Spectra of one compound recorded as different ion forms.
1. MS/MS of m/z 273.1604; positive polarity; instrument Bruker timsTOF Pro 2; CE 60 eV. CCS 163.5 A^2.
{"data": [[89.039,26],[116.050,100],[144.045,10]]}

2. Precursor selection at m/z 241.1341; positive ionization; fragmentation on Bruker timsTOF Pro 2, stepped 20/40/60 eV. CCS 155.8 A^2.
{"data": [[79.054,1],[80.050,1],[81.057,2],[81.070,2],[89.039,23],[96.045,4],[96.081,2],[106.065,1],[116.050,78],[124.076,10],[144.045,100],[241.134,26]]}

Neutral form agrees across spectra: 272.1531 from 273.1604 as [M+H]+, 272.1530 from 241.1341 as [M+H-CH3OH]+.
What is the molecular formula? C16H20N2O2. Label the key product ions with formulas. from the [M+H]+ precursor, 144.045 C9H6NO+, 116.050 C8H6N+. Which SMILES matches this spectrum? COC1(C)CCCN(C(=O)c2ccc3[nH]ccc3c2)C1. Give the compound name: 5-(3-methoxy-3-methylpiperidine-1-carbonyl)-1H-indole.
